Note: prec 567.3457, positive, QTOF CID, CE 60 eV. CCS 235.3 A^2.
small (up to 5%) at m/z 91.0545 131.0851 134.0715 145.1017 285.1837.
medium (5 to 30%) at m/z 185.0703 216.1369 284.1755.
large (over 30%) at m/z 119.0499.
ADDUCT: [2M+H]+
FORMULA: C17H21N3O
FRAGMENTS: 284.1755 C17H22N3O+; 216.1369 C14H18NO+; 185.0703 C11H9N2O+; 119.0499 C8H7O+; 91.0545 C7H7+
SMILES: CC(C)C1CCN1C(=O)c1cccc(Cn2ccnc2)c1
NAME: 1-({3-[2-(propan-2-yl)azetidine-1-carbonyl]phenyl}methyl)-1H-imidazole
